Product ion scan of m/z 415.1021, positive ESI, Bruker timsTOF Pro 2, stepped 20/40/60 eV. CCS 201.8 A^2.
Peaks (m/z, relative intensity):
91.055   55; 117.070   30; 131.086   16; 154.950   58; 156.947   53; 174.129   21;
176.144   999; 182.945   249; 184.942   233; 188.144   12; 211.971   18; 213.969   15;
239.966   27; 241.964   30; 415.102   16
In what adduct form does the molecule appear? [M+H]+
What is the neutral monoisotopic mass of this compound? 414.0943
Which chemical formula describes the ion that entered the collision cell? C21H24BrN2O2+
Which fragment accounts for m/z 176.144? C12H18N+
Going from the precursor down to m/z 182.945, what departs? C14H20N2O
Elemental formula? C21H23BrN2O2
Hydrogen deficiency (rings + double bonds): 11
Any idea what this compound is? N-[2-(4-benzylpiperidin-1-yl)-2-oxoethyl]-4-bromobenzamide
Give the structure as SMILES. O=C(NCC(=O)N1CCC(Cc2ccccc2)CC1)c1ccc(Br)cc1
